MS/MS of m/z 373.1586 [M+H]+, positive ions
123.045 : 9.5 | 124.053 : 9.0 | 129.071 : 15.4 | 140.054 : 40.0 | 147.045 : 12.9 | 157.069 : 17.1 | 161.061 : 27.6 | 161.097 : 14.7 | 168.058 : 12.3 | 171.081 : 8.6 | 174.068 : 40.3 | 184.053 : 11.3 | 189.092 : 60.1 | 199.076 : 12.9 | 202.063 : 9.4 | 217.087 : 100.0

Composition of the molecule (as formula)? C20H24N2O3S
Write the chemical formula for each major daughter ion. 217.087 C13H13O3+; 199.076 C13H11O2+; 189.092 C12H13O2+; 174.068 C11H10O2+; 161.097 C11H13O+; 161.061 C10H9O2+; 140.054 C7H10NS+; 129.071 C10H9+
Anyone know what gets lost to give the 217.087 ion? C7H12N2S
Write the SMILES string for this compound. COc1ccc2c(c1)C1(CCO2)CC1C(=O)NCc1nc(C(C)C)cs1
MS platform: Bruker timsTOF Pro 2
Energy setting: 40 eV
Collision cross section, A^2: 195.5
